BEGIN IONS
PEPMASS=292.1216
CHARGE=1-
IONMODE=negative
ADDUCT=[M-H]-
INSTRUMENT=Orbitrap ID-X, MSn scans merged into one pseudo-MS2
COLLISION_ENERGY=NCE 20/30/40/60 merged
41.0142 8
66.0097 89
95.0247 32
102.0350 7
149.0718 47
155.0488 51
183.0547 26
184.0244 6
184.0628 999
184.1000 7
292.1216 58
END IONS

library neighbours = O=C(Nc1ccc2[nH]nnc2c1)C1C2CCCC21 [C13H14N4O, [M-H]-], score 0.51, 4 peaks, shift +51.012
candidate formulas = C10H20ClF4N3 (+2.3 ppm), C8H19F4N5S (-2.9 ppm), C10H17F2N5O3 (-3.6 ppm), C16H15N5O (+4.1 ppm), C8H16F5N5O (+4.7 ppm); 12 CHNOPSFCl formulas within 5 ppm
formula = C16H15N5O
smiles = c1ccc(-c2n[nH]nc2-c2noc(C3CC4(CC4)C3)n2)cc1
